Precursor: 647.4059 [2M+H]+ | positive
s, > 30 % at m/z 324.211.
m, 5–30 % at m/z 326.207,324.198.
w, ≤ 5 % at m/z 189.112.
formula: C20H25N3O
precursor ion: C40H51N6O2+
rdbe: 10
instrument: Bruker timsTOF Pro 2
collision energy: 40 eV
ccs: 262.5
